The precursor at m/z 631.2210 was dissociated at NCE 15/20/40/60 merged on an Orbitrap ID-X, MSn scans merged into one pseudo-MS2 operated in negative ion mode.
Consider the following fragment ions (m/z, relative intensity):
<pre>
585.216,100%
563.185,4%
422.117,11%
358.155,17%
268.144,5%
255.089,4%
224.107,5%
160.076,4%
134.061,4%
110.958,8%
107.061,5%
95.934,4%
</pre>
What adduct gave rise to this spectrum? [M+HCOO]-
Formula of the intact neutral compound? C32H34N4O5S
Identify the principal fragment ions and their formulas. 585.216 C32H33N4O5S-, 422.117 C22H20N3O4S-, 268.144 C16H18N3O-, 160.076 C10H10NO-, 134.061 C8H8NO-, 107.061 C6H7N2-
double_bond_equivalents: 18
Which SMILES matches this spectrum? CN(C)C(=O)c1cccc(-c2ccc(OC)c(S(=O)(=O)Nc3cccc(NCCNC(=O)c4cccc(C)c4)c3)c2)c1
Identify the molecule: Orexin 2 Receptor Agonist
